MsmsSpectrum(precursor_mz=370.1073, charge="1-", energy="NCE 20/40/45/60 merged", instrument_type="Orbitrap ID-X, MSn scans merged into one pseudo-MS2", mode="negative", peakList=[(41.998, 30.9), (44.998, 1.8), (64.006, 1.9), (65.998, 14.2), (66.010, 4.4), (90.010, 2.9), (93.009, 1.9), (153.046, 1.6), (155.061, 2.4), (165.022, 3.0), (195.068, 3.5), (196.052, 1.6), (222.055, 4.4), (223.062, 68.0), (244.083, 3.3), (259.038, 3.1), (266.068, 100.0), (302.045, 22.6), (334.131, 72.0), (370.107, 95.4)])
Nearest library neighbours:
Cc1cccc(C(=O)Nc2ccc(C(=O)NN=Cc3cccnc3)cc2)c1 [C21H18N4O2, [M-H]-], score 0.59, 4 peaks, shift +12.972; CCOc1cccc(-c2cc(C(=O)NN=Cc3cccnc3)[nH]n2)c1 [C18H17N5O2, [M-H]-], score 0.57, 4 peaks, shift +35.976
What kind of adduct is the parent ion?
[M-H]-
Elemental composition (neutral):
C18H18ClN5O2
Which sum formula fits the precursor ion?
C18H17ClN5O2-
What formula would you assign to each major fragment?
334.131 C18H16N5O2-; 266.068 C13H8N5O2-; 41.998 CNO-
Any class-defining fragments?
41.998 = cyanate
Predicted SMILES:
O=c1[nH]c2nc(NCc3ccccc3Cl)ncc2c(=O)n1C1CCCC1
What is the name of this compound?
7-[(2-chlorobenzyl)amino]-3-cyclopentylpyrimido[4,5-d]pyrimidine-2,4(1H,3H)-dione
